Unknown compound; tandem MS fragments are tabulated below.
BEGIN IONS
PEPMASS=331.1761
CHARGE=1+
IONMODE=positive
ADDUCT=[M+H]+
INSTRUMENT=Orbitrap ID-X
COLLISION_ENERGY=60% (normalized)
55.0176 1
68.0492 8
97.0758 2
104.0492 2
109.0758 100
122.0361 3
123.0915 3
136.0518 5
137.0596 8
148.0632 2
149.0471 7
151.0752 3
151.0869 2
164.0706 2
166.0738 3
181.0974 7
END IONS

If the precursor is [M+H]+, then M = 331.1761 - 1.0073 = 330.1688 Da.
Mass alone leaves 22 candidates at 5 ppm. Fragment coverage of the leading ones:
C17H22N4O3 -1.1 ppm, 100%
C11H23N8O2P +2.0 ppm, 100%
C10H19FN10O2 +3.6 ppm, 100%
Coverage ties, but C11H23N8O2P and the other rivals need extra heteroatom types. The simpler C17H22N4O3 is right (-1.1 ppm; RDBE 9).
Fragment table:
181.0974 C9H13N2O2+, loss of C8H10N2O
166.0738 C8H10N2O2+, loss of C9H13N2O
149.0471 C8H7NO2+, loss of C9H16N3O
137.0596 C8H9O2+, loss of C9H14N4O
136.0518 C8H8O2+, loss of C9H15N4O
109.0758 C6H9N2+, loss of C11H14N2O3
Which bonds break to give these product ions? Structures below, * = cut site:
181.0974 *NN=Cc1cccc(OC)c1OC
137.0596 *c1cccc(OC)c1OC
136.0518 *c1cccc(OC)c1OC
109.0758 *Cc1c(C)n[nH]c1C
Answer: C17H22N4O3, N(=Cc1cccc(OC)c1OC)NC(=O)CCc1c(C)n[nH]c1C
